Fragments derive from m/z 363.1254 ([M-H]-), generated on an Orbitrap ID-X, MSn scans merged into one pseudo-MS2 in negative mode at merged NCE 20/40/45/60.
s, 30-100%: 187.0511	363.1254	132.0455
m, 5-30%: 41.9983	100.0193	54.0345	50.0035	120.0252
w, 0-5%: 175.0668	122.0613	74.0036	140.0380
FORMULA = C20H17FN4O2
SMILES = Cn1nc(-c2ccc(F)cc2)cc1C(=O)Nc1ccc2c(c1)C(=O)NCC2
